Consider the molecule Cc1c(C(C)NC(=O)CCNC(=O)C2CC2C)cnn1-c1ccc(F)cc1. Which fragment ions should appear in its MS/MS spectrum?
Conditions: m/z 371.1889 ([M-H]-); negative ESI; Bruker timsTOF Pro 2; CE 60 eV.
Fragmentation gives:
≤ 5 %: 169.0976 [C8H13N2O2-]
5–30 %: 151.0869 [C8H11N2O-], 133.0504, 107.0636
> 30 %: 98.0619 [C5H8NO-]
CCS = 190.7
